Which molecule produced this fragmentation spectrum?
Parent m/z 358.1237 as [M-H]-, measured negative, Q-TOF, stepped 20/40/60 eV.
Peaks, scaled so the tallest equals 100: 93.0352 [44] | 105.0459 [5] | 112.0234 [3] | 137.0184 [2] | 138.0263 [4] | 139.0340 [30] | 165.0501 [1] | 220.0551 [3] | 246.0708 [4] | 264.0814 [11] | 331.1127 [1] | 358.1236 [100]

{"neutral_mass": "359.1304", "precursor_ion": "C18H20N3O3S-", "fragments": "264.0814 C12H14N3O2S-, 139.0340 C6H7N2S-, 93.0352 C6H5O-", "formula": "C18H21N3O3S", "groups": "amide, alcohol, tertiary amine, benzene ring, pyrrolidine, thiazole", "smiles": "n1c(NC(=O)CN2CC(O)C(Oc3ccccc3)C2)sc2c1CCC2"}
